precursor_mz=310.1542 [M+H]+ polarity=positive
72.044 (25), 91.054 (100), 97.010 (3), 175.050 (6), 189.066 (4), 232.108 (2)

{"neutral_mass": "309.1477", "candidate_formulas": "C10H20F5N3O2 (-2.1 ppm), C18H19N3O2 (-2.6 ppm), C10H21ClFN7O (-3.5 ppm); 13 CHNOPSFCl formulas within 5 ppm", "formula": "C18H19N3O2", "diagnostic_ions": "91.054 = benzyl/tropylium", "rdbe": "11", "smiles": "n1c(C)n(Cc2ccccc2)c2cc(C(=O)N(C)C)cc(O)c12", "instrument": "Orbitrap ID-X", "collision_energy": "NCE 45"}
